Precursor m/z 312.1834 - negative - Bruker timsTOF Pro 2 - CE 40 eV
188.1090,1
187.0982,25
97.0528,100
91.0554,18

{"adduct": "[M-H]-", "neutral_mass": "313.1903", "candidate_formulas": "C17H23N5O (+1.3 ppm), C13H28FNO6 (+1.9 ppm), C12H23F4N5 (+5.5 ppm), C13H29ClFN3O2 (-8.2 ppm); 18 CHNOPSFCl formulas within 10 ppm", "formula": "C17H23N5O", "precursor_ion": "C17H22N5O-", "fragments": "187.0982 C10H11N4-; 97.0528 C3H5N4-; 91.0554 C7H7-", "smiles": "O=C(Cn1nnnc1CCCc1ccccc1)NCC1CCC1", "name": "N-(cyclobutylmethyl)-2-[5-(3-phenylpropyl)-1H-1,2,3,4-tetrazol-1-yl]acetamide"}
